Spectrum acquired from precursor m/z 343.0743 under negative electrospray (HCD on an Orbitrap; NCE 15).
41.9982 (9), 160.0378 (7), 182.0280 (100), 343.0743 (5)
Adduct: [M-H]-
Candidate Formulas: C16H19F2O2PS (+1.3 ppm), C15H15F3N2O2S (+2.7 ppm), C13H18ClN4O3P (+3.1 ppm); 53 CHNOPSFCl formulas within 5 ppm
Formula: C15H15F3N2O2S
Diagnostic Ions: 41.9982 = cyanate
Smiles: CC(O)(CNC(=O)Nc1cccc(C(F)(F)F)c1)c1cccs1
